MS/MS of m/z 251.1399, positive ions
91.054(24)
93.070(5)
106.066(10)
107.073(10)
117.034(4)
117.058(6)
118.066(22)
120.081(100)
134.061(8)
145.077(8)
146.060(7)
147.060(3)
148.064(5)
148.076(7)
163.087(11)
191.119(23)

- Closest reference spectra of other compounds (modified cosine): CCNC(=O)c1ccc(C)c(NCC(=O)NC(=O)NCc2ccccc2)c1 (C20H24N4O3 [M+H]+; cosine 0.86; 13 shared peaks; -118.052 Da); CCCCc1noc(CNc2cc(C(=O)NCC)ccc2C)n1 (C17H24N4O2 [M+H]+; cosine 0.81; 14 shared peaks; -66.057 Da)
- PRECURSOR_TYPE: [M+H]+
- Chemical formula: C13H18N2O3
- Single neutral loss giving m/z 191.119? C2H4O2
- Structure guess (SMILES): CCNC(=O)c1ccc(C)c(NCC(=O)OC)c1
- Instrument: Bruker timsTOF Pro 2
- Energy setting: 40 eV
- Collision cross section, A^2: 157.1
